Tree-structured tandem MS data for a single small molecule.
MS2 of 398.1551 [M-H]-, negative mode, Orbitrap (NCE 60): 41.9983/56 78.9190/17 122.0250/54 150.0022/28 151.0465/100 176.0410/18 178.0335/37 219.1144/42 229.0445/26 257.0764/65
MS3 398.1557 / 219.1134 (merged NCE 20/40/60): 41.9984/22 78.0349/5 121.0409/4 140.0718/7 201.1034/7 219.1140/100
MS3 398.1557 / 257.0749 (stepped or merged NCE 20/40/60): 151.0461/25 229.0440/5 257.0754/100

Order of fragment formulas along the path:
C21H24N3O3S-, minus C7H11NO2 gives C14H13N2OS-
{"formula": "C21H25N3O3S", "smiles": "O=C(Nc1sc2c(c1C(=O)NC1CCC(O)CC1)CCCC2)c1cccnc1"}
